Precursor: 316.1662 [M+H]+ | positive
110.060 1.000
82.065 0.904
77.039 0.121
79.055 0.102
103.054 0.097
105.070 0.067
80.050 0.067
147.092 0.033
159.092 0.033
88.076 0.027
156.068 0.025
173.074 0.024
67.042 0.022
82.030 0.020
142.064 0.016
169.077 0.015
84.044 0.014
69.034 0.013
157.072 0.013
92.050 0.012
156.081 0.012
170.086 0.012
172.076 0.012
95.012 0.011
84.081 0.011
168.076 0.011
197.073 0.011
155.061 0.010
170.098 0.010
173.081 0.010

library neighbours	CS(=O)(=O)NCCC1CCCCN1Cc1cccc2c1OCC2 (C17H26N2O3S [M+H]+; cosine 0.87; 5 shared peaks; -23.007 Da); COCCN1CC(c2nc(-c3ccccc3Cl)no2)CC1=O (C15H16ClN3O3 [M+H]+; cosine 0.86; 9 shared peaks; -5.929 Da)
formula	C17H21N3O3
fragments	110.060 C6H8NO+, 82.065 C5H8N+, 77.039 C6H5+
diagnostic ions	77.039 = phenyl
rdbe	9
smiles	CCc1ccc(-c2noc(C3CC(=O)N(CCOC)C3)n2)cc1
instrument	Bruker timsTOF Pro 2
collision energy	60 eV
ccs	181.5
